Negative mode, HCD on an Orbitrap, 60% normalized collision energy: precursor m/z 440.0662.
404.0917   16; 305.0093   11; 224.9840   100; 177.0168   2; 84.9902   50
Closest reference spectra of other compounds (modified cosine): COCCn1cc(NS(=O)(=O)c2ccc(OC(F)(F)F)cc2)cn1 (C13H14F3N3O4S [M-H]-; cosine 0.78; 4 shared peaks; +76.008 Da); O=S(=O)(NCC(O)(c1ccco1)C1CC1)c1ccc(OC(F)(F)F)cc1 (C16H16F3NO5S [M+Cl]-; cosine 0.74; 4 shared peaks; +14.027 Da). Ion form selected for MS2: [M+Cl]-. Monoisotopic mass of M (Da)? 405.0970. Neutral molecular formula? C16H18F3N3O4S. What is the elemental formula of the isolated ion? C16H18ClF3N3O4S-. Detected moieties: sulfonamide, benzene ring, pyrazole, trifluoromethyl. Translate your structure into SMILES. O=S(=O)(Nc1cnn(CC2CCCCO2)c1)c1ccc(OC(F)(F)F)cc1.
